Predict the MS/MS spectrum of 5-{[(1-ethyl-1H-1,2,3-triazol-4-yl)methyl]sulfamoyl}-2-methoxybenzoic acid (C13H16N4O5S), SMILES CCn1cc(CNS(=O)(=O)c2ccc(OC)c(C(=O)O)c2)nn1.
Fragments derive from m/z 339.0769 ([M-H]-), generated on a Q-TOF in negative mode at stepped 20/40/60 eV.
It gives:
295.0868 (100.0%)
186.0225 (74.5%)
171.0084 (45.8%)
156.0122 (16.4%)
237.0335 (14.6%)
107.0498 (14.3%)
107.0372 (13.6%)
267.0798 (9.2%)
267.0557 (9.1%)
235.0543 (7.4%)
92.0501 (6.3%)
104.0502 (4.9%)
